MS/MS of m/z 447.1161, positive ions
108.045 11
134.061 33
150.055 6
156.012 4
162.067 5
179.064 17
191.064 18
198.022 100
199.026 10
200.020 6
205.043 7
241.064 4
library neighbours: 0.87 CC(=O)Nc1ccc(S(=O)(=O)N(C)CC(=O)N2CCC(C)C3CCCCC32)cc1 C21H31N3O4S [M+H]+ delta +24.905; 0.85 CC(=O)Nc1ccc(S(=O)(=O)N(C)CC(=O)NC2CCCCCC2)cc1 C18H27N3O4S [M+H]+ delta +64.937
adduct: [M+H]+
neutral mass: 446.1082
formula: C20H22N4O4S2
precursor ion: C20H23N4O4S2+
groups: amide, sulfonamide, benzene ring, thiazole
smiles: c1(S(=O)(=O)N(C)CC(=O)Nc2nc3c(C)cc(C)cc3s2)ccc(NC(C)=O)cc1
instrument: Bruker timsTOF Pro 2
collision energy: 40 eV
ccs: 212.6
